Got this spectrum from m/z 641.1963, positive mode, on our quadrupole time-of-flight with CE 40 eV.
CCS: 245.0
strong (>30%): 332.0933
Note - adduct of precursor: [2M+Na]+. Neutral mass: 309.1035. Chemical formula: C15H19NO4S. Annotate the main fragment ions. 332.0933 C15H19NNaO4S+.
